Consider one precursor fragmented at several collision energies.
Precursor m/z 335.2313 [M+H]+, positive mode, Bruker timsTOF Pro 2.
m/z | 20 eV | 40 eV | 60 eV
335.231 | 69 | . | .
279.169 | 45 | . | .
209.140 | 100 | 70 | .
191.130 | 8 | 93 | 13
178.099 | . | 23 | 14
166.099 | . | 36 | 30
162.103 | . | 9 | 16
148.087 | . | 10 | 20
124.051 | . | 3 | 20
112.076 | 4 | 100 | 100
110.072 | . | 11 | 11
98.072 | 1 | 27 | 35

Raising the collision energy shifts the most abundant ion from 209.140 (C10H17N4O+) to 112.076 (C6H10NO+).
Question: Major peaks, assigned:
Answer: 279.169 C11H19N8O+, 209.140 C10H17N4O+, 191.130 C10H15N4+, 178.099 C9H12N3O+, 166.099 C8H12N3O+, 162.103 C9H12N3+, 148.087 C8H10N3+, 124.051 C5H6N3O+
Question: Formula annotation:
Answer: C15H26N8O
Question: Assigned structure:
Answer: C(c1nnnn1C(C)(C)C)N1CCCC(O)(Cc2nncn2C)C1
